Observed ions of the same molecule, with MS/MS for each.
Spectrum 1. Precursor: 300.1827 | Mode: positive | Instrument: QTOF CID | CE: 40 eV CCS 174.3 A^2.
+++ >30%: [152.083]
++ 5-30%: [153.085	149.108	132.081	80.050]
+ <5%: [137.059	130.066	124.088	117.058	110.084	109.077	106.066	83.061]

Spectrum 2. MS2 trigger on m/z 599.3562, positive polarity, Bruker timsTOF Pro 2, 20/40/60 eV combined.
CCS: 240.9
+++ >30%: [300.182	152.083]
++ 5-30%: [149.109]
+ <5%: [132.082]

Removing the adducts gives 299.1754 from 300.1827 as [M+H]+, 299.1745 from 599.3562 as [2M+H]+.
Molecular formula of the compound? C16H21N5O
Peak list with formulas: from the [M+H]+ precursor, 152.083 C7H10N3O+; 149.108 C9H13N2+; 132.081 C9H10N+; 109.077 C6H9N2+; 80.050 C5H6N+
SMILES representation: C1(c2cccnc2)CCCN1C(=O)Nc1c(C)nn(C)c1C
